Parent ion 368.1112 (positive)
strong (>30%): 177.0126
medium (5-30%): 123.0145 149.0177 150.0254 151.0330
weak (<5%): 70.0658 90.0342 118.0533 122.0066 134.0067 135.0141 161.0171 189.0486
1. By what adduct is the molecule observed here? [M+H]+
2. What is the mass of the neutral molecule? 367.1024
3. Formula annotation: C16H21N3O3S2
4. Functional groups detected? amide; sulfonamide; benzene ring; pyrrolidine; thiazole
5. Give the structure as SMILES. C(=O)(Nc1ccc2ncsc2c1)C1CCCN1S(=O)(=O)CCCC
6. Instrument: Bruker timsTOF Pro 2
7. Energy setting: 60 eV
8. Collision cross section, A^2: 193.4
